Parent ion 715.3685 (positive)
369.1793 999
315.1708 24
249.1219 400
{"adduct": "[2M+Na]+", "formula": "C19H26N2O4", "smiles": "COCCN1CCCN(C(=O)C2CCc3cc(C)ccc3O2)CC1=O", "instrument": "Bruker timsTOF Pro 2", "collision_energy": "60 eV", "ccs": "256.0"}
